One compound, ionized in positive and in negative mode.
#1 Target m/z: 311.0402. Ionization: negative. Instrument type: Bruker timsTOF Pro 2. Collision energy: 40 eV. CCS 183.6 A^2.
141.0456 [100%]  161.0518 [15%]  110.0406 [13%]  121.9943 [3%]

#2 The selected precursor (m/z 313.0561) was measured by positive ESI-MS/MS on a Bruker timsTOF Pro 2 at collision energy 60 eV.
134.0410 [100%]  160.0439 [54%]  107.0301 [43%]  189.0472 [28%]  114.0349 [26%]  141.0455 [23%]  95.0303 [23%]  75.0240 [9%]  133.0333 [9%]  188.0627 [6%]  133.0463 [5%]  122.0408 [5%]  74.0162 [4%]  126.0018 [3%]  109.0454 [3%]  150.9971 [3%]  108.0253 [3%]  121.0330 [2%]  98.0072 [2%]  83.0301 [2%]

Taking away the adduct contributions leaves 312.0475 from 311.0402 as [M-H]-; 312.0488 from 313.0561 as [M+H]+.
1. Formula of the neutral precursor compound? C15H9FN4OS
2. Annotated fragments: from the [M+H]+ precursor, 188.0627 C10H7FN3+; 160.0439 C9H5FN2+; 126.0018 C5H4NOS+; 95.0303 C6H4F+
3. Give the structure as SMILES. N#Cc1ccsc1NC(=O)c1ccn(-c2ccccc2F)n1
4. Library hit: N-(3-cyanothiophen-2-yl)-1-(2-fluorophenyl)-1H-pyrazole-3-carboxamide
